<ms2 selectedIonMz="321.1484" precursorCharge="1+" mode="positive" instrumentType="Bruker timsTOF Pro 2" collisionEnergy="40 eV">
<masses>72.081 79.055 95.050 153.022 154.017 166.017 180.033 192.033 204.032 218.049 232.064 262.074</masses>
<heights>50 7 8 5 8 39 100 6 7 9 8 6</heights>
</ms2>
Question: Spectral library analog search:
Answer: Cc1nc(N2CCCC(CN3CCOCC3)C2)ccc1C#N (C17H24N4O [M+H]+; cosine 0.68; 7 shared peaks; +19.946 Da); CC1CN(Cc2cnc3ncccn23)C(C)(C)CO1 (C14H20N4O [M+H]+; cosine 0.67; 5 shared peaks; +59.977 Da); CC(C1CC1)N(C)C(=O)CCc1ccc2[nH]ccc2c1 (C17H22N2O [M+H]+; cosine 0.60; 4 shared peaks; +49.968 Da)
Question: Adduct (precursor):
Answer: [M+H]+
Question: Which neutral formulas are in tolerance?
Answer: C19H22F2S (+0.3 ppm), C16H21ClN4O (+2.3 ppm), C10H22F2N2O7 (+5.0 ppm), C19H17FN4 (-8.1 ppm); 43 CHNOPSFCl formulas within 10 ppm
Question: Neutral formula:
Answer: C16H21ClN4O
Question: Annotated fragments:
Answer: 218.049 C11H9ClN3+; 180.033 C8H7ClN3+; 166.017 C7H5ClN3+; 95.050 C6H7O+; 72.081 C4H10N+
Question: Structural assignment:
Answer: CCN(C)CC12COCC1CN(c1ncc(C#N)cc1Cl)C2
